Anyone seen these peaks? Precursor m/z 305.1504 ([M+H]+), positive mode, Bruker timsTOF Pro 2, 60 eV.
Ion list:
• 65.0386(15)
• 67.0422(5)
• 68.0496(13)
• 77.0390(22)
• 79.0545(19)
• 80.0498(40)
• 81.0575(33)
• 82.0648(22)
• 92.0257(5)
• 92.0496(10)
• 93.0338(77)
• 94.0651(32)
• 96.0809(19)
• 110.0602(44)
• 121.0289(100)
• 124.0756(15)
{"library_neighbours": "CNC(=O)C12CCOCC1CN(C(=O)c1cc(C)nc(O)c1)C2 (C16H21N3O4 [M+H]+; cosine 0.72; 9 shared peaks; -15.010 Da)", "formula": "C16H20N2O4", "fragments": "121.0289 C7H5O2+, 110.0602 C6H8NO+, 94.0651 C6H8N+, 93.0338 C6H5O+, 82.0648 C5H8N+, 81.0575 C5H7N+, 80.0498 C5H6N+, 77.0390 C6H5+", "smiles": "O=C(NCCO)c1ccc(OCc2ncc(C(C)C)o2)cc1"}
